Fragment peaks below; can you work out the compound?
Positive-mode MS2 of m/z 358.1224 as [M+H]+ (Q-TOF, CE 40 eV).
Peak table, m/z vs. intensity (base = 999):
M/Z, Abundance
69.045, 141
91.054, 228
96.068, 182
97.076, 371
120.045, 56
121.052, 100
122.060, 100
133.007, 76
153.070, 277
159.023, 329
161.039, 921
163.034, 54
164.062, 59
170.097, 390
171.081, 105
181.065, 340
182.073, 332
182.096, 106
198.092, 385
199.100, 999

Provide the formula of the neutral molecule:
C18H19N3O3S
Structure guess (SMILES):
CCn1cc(S(=O)(=O)Nc2cc(Cc3ccccc3)ccc2O)cn1
Chemical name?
N-(5-benzyl-2-hydroxyphenyl)-1-ethyl-1H-pyrazole-4-sulfonamide
